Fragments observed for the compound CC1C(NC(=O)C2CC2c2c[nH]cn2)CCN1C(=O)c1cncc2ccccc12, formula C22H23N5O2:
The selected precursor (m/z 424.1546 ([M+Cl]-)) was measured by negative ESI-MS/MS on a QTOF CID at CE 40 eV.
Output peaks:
|mass/charge|abundance|Annotation|
|:---|:---|:---|
|106.053|78|C6H6N2-|
|107.061|999|C6H7N2-|
|133.039|107|C7H5N2O-|
|195.127|80||
|216.120|66||
|389.184|74|C22H23N5O2-|
CCS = 213.1
